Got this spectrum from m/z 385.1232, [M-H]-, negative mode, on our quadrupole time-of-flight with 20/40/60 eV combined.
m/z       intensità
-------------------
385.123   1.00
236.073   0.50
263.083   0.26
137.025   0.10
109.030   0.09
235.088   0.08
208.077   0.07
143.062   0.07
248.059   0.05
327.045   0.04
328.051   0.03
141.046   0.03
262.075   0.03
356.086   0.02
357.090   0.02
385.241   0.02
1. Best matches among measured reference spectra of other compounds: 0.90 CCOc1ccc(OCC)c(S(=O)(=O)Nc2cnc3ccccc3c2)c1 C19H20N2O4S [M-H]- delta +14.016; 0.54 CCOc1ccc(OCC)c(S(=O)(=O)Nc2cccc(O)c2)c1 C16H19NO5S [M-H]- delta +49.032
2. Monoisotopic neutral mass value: 386.1300
3. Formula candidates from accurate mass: C20H22N2O4S (+1.2 ppm), C12H18N8O7 (+1.6 ppm), C18H24FO6P (+2.6 ppm), C15H29Cl2N2O3P (+3.1 ppm), C23H18N2O4 (+9.9 ppm); 139 CHNOPSFCl formulas within 10 ppm
4. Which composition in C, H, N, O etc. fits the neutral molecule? C20H22N2O4S
5. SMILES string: CCOc1cc(S(=O)(=O)Nc2cnc3ccccc3c2)c(OCC)cc1C
